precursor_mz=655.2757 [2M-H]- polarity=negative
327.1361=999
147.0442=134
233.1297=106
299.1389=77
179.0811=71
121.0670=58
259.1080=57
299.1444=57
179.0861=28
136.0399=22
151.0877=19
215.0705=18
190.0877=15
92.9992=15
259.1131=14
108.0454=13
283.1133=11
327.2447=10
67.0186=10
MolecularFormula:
C18H20N2O4
MS2 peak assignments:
327.1361 C18H19N2O4-, 299.1389 C17H19N2O3-, 233.1297 C13H17N2O2-, 179.0811 C9H11N2O2-, 147.0442 C9H7O2-
What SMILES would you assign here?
c1(O)cc(CC(=O)N2CCN(C(=O)c3ccco3)CC2)ccc1C
Instrument:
Bruker timsTOF Pro 2
CE:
60 eV
Collision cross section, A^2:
239.1
